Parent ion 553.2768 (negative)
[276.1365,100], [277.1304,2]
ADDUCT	[2M-H]-
NEUTRAL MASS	277.1426
FORMULA	C14H19N3O3
FRAGMENTS	276.1365 C14H18N3O3-
INSTRUMENT	Bruker timsTOF Pro 2
COLLISION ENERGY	20 eV
CCS	227.4
